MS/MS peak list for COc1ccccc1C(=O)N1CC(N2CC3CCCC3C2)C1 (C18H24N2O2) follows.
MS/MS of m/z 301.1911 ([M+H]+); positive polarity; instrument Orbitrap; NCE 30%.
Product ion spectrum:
mz,intensity
124.112,69
135.044,669
150.128,999
166.146,25
168.138,38
192.102,22
258.149,32
301.191,117
